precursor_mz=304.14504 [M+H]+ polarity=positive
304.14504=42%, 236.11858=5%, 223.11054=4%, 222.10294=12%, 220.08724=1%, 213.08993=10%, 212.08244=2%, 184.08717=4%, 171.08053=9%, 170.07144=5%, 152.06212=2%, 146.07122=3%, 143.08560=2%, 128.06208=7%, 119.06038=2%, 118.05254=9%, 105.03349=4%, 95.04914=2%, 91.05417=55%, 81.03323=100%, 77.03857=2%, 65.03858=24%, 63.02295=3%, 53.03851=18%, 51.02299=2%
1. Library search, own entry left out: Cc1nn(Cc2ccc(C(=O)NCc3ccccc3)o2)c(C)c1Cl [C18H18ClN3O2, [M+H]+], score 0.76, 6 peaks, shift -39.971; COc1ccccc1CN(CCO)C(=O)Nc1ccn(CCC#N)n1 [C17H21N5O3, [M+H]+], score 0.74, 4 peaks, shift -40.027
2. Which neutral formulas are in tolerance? C19H17N3O (+2.0 ppm), C11H18F5N3O (+2.5 ppm), C11H21N5O3S (+4.1 ppm); 15 CHNOPSFCl formulas within 5 ppm
3. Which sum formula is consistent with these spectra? C19H17N3O
4. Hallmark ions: 91.05417 = benzyl/tropylium
5. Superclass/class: Benzimidazoles
6. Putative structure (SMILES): c1ccc(Cn2c(NCc3ccco3)nc3ccccc32)cc1
7. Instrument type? Orbitrap ID-X, MSn scans merged into one pseudo-MS2
8. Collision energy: NCE 20/30/40/60 merged
